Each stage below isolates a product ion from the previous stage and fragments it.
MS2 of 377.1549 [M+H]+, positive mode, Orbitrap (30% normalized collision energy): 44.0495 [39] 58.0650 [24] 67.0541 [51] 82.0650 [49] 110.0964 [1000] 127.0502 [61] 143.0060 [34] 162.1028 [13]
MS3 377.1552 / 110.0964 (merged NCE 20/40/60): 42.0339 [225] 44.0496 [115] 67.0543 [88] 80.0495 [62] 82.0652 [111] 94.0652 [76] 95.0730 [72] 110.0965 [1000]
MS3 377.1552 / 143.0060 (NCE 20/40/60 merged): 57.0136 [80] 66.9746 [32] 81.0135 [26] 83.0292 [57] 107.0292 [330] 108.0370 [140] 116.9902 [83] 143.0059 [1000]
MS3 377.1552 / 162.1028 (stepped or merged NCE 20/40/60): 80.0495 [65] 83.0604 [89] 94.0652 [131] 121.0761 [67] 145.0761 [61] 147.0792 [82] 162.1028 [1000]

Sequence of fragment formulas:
C19H23ClFN4O+, minus C12H11ClFN3O gives C7H12N+
C19H23ClFN4O+, minus C12H18N4O gives C7H5ClF+
C19H23ClFN4O+, minus C10H11ClFNO gives C9H12N3+
1. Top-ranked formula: C19H22ClFN4O
2. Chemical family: Carboxylic acid derivatives
3. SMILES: CN1CC2C(C1)C2CN(Cc1ccc(F)c(Cl)c1)C(=O)c1cn(C)cn1
